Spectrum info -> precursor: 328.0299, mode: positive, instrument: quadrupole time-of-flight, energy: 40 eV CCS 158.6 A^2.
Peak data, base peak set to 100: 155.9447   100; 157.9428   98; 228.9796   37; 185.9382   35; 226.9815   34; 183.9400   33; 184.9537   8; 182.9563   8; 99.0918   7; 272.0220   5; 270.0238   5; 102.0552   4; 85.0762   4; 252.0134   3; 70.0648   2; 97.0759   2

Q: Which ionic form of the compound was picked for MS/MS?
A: [M+H]+
Q: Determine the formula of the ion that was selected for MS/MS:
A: C12H15BrN3O3+
Q: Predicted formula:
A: C12H14BrN3O3
Q: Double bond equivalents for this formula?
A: 7
Q: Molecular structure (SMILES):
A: O=C(CO)N1CCN(C(=O)c2ccc(Br)cn2)CC1
Q: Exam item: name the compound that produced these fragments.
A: 1-[4-(5-bromopyridine-2-carbonyl)piperazin-1-yl]-2-hydroxyethan-1-one
